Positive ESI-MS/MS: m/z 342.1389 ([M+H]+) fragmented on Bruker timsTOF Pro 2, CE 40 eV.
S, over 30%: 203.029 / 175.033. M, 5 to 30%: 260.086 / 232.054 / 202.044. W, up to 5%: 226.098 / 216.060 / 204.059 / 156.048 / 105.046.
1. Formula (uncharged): C17H19N5OS
2. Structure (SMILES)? Cc1nccn1CCCNC(=O)Cc1csc(-c2ccccn2)n1
